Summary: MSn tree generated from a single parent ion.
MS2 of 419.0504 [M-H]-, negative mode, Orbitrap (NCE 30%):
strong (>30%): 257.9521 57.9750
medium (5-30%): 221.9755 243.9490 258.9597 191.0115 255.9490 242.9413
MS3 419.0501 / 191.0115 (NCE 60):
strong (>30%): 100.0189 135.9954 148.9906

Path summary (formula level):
C19H17Cl2N4OS-, minus C11H13ClOS gives C8H4ClN4-
Q: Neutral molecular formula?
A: C19H18Cl2N4OS
Q: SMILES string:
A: Cc1cc(C)c(C(=O)CSc2nnc(-c3ccc(Cl)cc3Cl)n2N)c(C)c1
